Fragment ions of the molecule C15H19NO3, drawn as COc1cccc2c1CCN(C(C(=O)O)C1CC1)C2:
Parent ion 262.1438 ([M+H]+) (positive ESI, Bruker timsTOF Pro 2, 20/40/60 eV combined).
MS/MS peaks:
intense, 30-100%: [164.1076 / 216.1389 / 262.1443]
moderate, 5-30%: [99.0443 / 105.0703 / 128.0699 / 135.0809 / 147.0776 / 162.0919 / 176.1074]
faint, 0-5%: [91.0546 / 200.1075]
Ion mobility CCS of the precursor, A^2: 159.7
